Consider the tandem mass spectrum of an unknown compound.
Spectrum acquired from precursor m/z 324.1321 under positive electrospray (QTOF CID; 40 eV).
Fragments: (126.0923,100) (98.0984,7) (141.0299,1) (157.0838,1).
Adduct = [M+Na]+
Precursor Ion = C16H19N3NaO3+
Fragments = 126.0923 C7H12NO+, 98.0984 C6H12N+
Formula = C16H19N3O3
Groups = ester; lactam; benzene ring; imidazole
Smiles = Cn1cnc2cc(C(=O)OCCN3CCCCC3=O)ccc21
Name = 2-(2-oxopiperidin-1-yl)ethyl 1-methyl-1H-1,3-benzodiazole-5-carboxylate
